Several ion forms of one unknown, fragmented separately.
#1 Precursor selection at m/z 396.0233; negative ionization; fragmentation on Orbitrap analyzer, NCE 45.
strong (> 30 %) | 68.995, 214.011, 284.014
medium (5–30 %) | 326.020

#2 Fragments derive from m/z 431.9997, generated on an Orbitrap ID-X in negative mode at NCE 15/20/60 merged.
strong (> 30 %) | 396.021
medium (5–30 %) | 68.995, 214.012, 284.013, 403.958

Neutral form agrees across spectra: 397.0306 from 396.0233 as [M-H]-; 397.0303 from 431.9997 as [M+Cl]-.
Deduce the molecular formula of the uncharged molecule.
C16H10ClF6NO2
Fragment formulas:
from the [M+Cl]- precursor, 396.021 C16H9ClF6NO2-, 214.012 C9H3F3NO2-, 68.995 CF3-
Proposed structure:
O=C(Nc1ccc(C(O)(C(F)(F)F)C(F)(F)F)cc1)c1ccccc1Cl
